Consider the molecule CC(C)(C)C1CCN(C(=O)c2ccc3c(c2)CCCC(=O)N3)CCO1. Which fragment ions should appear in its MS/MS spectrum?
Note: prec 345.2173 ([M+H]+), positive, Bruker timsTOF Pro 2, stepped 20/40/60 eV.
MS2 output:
mz,intensity,formula
115.055,4,C9H7+
116.063,6,C9H8+
117.065,6,
132.081,4,C9H10N+
144.058,4,C10H8O+
145.066,2,C10H9O+
160.076,4,C10H10NO+
171.044,3,C11H7O2+
188.072,100,C11H10NO2+
345.218,17,C20H29N2O3+
